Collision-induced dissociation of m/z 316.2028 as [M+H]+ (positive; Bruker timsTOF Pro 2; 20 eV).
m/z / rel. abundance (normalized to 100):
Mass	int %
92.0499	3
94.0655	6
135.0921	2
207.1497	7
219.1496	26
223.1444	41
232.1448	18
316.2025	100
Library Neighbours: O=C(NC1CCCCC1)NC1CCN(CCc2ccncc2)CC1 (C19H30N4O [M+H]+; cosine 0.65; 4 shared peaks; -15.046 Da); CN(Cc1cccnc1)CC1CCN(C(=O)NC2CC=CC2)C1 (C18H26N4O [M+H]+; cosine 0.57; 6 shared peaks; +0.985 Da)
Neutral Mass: 315.1947
Formula: C18H25N3O2
Groups: lactam, tertiary amine, pyridine
Smiles: C1CC1N1CCC(N(Cc2cccnc2)CC2CCCO2)C1=O
